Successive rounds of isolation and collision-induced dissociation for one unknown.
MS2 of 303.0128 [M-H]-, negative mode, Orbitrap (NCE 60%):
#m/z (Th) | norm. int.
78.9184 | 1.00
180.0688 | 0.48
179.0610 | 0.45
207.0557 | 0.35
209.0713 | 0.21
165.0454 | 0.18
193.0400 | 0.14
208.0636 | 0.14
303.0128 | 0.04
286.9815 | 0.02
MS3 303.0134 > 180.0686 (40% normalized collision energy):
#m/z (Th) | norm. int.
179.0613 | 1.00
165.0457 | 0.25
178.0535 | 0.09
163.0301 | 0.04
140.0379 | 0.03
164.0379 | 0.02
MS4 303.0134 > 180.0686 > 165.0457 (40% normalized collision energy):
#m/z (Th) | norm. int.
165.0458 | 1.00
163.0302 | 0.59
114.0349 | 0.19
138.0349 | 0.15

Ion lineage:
C14H12BrN2O- -(C2H4BrO)-> C12H8N2- -(CH3)-> C11H5N2-
Determine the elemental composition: C14H13BrN2O
Propose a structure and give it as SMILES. CC(C)(C)c1cc(C=C(C#N)C#N)cc(Br)c1O
